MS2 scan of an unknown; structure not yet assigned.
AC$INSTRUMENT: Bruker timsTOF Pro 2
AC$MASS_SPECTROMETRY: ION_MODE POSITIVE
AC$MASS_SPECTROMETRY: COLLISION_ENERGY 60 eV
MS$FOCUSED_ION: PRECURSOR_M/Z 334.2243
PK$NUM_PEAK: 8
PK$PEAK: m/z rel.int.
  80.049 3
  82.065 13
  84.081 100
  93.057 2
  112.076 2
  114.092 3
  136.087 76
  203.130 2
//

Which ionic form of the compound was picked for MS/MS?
[M+H]+
Exact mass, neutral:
333.2165
Assign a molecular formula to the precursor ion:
C17H28N5O2+
Which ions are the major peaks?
136.087 C7H10N3+, 84.081 C5H10N+, 82.065 C5H8N+
Which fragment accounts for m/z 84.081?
C5H10N+
Neutral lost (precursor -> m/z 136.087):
C10H18N2O2
Which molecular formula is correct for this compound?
C17H27N5O2
How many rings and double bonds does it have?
7
Which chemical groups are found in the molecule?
amide, methoxy, tertiary amine, pyrrolidine
SMILES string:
COC1CC(C(=O)N2CCCC2)N(Cc2nnc3n2CCCC3)C1
